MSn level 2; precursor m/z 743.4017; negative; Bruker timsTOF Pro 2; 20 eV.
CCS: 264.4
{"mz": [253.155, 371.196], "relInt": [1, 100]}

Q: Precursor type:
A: [2M-H]-
Q: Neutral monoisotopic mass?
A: 372.2049
Q: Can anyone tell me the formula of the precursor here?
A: C42H55N4O8-
Q: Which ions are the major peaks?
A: 371.196 C21H27N2O4-
Q: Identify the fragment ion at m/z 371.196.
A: C21H27N2O4-
Q: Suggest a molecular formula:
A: C21H28N2O4
Q: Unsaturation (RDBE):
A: 9
Q: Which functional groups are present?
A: carboxylic acid; amide; benzene ring; piperidine; pyrrolidine
Q: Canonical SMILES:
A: O=C(O)CCC1CCCN(C(=O)C2CCCN2C(=O)Cc2ccccc2)C1
